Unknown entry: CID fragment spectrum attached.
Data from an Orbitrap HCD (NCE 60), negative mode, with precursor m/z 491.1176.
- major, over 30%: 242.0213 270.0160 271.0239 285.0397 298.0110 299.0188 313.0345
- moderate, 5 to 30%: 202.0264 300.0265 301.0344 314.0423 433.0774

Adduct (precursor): [M-H]-
What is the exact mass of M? 492.1268
Calculated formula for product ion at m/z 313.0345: C16H9O7-
Identify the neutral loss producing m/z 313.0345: C7H14O5
What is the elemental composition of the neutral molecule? C23H24O12
Number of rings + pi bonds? 12
Functional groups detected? ketone, phenol, alcohol, methoxy, glycoside, benzene ring
SMILES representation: COc1c(OC2OC(CO)C(O)C(O)C2O)cc2c(c1O)C(=O)c1c(cc(C)c(O)c1OC)C2=O
Which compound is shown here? 3-(beta-D-Glucopyranosyloxy)-1,7-dihydroxy-2,8-dimethoxy-6-methyl-9,10-anthracenedione
Which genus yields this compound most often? Senna
